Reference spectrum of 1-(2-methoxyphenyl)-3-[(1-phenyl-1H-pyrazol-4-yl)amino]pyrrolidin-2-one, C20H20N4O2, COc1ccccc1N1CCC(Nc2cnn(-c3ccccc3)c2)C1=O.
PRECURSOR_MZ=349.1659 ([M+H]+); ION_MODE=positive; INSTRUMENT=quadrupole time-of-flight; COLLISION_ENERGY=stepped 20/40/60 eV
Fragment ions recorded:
mz,intensity,formula
349.1663,100,C20H21N4O2+
198.1031,14,C12H12N3+
186.1029,50,C11H12N3+
172.0883,9,C10H10N3+
160.0769,14,C10H10NO+
145.0766,23,C9H9N2+
136.0762,100,C8H10NO+
130.0656,9,C9H8N+
121.0522,30,
120.0448,28,C7H6NO+
118.0655,13,C8H8N+
104.0502,16,C7H6N+
95.0610,13,
91.0547,8,C7H7+
83.0612,8,C4H7N2+
77.0393,14,C6H5+
